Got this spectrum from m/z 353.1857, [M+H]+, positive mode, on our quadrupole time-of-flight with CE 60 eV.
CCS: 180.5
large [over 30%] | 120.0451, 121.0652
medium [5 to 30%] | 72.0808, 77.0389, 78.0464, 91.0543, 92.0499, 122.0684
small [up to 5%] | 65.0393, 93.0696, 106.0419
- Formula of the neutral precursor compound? C21H24N2O3
- Report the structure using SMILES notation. COc1ccc(CCC(=O)Nc2ccccc2C(=O)N2CCCC2)cc1
